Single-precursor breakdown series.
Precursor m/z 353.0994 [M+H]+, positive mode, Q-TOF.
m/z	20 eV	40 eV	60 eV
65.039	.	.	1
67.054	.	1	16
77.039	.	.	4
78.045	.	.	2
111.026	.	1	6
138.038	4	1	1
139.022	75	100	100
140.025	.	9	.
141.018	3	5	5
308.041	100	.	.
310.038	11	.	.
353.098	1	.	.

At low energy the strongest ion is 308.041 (C14H14NO3S2+), but at high energy 139.022 (C7H7OS+) outgrows it.
Fragments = 308.041 C14H14NO3S2+, 139.022 C7H7OS+
Formula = C16H20N2O3S2
Smiles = Cc1cc(C(=O)NCc2ccccc2S(=O)(=O)N(C)C)sc1C
Name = N-{[2-(dimethylsulfamoyl)phenyl]methyl}-4,5-dimethylthiophene-2-carboxamide
